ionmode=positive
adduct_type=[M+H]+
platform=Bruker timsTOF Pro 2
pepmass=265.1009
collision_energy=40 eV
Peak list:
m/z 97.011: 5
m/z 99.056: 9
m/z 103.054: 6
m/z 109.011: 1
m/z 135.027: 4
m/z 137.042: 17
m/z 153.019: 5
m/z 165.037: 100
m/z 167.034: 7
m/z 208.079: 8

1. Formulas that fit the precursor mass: C13H16N2O2S (+1.4 ppm), C11H18FO4P (+3.6 ppm), C9H16N2O7 (-8.1 ppm), C5H12F4N6O2 (-8.2 ppm); 24 CHNOPSFCl formulas within 10 ppm
2. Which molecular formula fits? C13H16N2O2S
3. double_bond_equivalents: 7
4. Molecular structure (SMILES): O=C1CN(C(=O)c2csc3c2CCCC3)CCN1
